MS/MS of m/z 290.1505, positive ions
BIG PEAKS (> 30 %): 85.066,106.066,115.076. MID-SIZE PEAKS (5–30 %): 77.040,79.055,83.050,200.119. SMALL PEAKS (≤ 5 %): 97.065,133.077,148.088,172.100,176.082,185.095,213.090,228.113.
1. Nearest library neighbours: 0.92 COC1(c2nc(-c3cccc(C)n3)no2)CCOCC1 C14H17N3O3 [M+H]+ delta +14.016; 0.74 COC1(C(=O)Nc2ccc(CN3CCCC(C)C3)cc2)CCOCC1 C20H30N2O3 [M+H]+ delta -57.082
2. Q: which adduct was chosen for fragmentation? [M+H]+
3. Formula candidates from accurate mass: C15H19N3O3 (+2.0 ppm), C9H20N7O2P (+5.6 ppm), C9H21F2N3O5 (-5.9 ppm), C15H22ClF2N (+8.1 ppm); 19 CHNOPSFCl formulas within 10 ppm
4. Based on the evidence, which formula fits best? C15H19N3O3
5. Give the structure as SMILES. CCc1ccnc(-c2noc(C3(OC)CCOCC3)n2)c1
6. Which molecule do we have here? 4-ethyl-2-[5-(4-methoxyoxan-4-yl)-1,2,4-oxadiazol-3-yl]pyridine
7. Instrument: Bruker timsTOF Pro 2
8. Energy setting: 40 eV
9. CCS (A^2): 173.4
